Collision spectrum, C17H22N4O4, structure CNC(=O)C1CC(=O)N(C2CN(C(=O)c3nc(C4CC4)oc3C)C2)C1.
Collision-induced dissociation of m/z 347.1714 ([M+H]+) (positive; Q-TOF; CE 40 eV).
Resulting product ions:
80.050 5 C5H6N+
96.082 7 C6H10N+
122.061 7 C7H8NO+
126.056 22 C6H8NO2+
150.056 100 C8H8NO2+
181.098 9 C9H13N2O2+
199.109 9
205.098 4 C11H13N2O2+
